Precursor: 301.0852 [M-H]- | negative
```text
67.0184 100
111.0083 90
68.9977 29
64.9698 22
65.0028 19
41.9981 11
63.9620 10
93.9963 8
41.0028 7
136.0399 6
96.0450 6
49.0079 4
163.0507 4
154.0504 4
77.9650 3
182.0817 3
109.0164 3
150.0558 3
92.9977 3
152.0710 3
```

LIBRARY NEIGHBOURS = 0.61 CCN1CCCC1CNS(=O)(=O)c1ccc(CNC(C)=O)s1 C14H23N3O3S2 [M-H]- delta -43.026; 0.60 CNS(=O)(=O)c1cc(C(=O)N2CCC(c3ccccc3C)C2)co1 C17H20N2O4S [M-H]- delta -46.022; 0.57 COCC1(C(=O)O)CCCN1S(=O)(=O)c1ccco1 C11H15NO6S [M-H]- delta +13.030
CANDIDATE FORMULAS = C15H23ClS2 (-1.6 ppm), C11H20ClFO6 (-2.5 ppm), C12H18N2O5S (-3.9 ppm); 30 CHNOPSFCl formulas within 5 ppm
FORMULA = C12H18N2O5S
FRAGMENTS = 68.9977 C3HO2-, 67.0184 C4H3O-, 64.9698 HO2S-
DIAGNOSTIC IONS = 41.9981 = cyanate
SMILES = CCC1COCCN1C(=O)c1coc(S(=O)(=O)NC)c1
INSTRUMENT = Orbitrap ID-X
COLLISION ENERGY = NCE 60
